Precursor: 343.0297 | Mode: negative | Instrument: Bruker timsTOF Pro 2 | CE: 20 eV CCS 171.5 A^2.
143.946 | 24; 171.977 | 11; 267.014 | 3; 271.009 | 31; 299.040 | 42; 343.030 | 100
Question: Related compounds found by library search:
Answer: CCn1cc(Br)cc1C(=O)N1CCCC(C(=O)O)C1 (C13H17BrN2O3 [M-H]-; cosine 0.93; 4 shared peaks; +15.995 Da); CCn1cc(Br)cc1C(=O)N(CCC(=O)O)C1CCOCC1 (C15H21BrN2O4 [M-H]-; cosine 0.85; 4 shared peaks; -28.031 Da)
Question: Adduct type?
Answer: [M-H]-
Question: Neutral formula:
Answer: C13H17BrN2O4
Question: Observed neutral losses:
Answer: CO2 (carbon dioxide) to 299.040
Question: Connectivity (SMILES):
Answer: CCn1cc(Br)cc1C(=O)N1CCC(OC)(C(=O)O)C1
